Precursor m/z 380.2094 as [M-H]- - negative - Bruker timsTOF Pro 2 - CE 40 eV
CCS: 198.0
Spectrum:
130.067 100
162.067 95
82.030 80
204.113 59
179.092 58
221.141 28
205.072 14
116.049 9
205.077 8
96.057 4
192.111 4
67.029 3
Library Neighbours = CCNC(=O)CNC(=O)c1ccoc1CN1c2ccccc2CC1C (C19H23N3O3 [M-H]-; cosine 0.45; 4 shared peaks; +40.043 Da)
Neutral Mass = 381.2165
Formula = C21H27N5O2
Smiles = CC1c2ccccc2CN1C(=O)NC1CCC(=O)NC1c1ccnn1C(C)C
